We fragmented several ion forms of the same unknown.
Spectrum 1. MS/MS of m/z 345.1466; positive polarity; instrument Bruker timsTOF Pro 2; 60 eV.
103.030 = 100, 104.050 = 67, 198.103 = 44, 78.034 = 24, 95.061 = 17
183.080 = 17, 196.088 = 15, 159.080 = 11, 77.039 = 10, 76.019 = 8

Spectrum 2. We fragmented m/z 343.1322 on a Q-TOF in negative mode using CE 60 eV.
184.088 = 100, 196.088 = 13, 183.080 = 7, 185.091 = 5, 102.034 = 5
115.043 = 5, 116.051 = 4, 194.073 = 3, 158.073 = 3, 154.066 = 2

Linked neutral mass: 344.1393 from 345.1466 as [M+H]+; 344.1395 from 343.1322 as [M-H]-
formula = C19H16N6O
fragments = from the [M-H]- precursor, 196.088 C12H10N3-; 194.073 C12H8N3-; 184.088 C11H10N3-
smiles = N#Cc1ccc(C(=O)N2CCCC2c2nc(-c3ccccc3)n[nH]2)nc1
